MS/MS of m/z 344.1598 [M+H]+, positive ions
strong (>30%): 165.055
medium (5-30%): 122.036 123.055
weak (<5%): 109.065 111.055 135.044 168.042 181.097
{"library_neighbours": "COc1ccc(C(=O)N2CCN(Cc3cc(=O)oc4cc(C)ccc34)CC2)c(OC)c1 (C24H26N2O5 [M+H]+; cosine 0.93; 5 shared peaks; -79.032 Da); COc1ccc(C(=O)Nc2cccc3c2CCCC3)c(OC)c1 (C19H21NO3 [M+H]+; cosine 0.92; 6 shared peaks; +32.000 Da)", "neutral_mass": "343.1532", "formula": "C18H21N3O4", "fragments": "165.055 C9H9O3+; 123.055 C6H7N2O+; 111.055 C5H7N2O+; 109.065 C7H9O+", "rdbe": "10", "smiles": "COc1ccc(C(=O)N2CC(Cn3nc(C)ccc3=O)C2)c(OC)c1", "instrument": "Orbitrap ID-X", "collision_energy": "NCE 60"}
